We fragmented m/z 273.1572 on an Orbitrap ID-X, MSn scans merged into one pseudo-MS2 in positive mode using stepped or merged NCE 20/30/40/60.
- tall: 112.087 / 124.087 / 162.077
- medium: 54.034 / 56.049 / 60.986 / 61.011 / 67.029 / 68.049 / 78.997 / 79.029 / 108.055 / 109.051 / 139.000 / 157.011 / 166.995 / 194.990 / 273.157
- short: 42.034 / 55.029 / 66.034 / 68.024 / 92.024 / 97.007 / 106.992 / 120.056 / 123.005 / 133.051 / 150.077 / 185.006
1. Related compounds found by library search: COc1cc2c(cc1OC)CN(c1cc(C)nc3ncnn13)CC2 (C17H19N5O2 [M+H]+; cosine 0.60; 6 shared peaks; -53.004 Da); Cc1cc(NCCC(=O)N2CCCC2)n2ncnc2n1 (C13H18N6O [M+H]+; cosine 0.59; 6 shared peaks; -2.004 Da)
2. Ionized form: [M+H]+
3. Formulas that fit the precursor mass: C12H16N8 (+0.5 ppm), C8H21FN4O5 (+1.2 ppm), C9H17FN8O (-3.7 ppm); 5 CHNOPSFCl formulas within 5 ppm
4. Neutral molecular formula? C12H16N8
5. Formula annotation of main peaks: 162.077 C7H8N5+; 124.087 C6H10N3+; 112.087 C5H10N3+
6. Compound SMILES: Cc1cc(NCCc2nnc(C)n2C)n2ncnc2n1
